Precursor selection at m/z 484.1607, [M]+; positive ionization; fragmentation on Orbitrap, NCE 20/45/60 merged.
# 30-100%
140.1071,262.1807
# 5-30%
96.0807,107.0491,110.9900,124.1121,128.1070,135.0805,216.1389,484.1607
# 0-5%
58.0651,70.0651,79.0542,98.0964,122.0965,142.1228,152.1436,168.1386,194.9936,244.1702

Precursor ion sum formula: C26H30NO4S2+
Q: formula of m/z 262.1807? C16H24NO2+
What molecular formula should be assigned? C26H30NO4S2+
Which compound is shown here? Aclidinium
SMILES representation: c1ccsc1C(O)(C(=O)OC1C[N+]2(CCCOc3ccccc3)CCC1CC2)c1cccs1
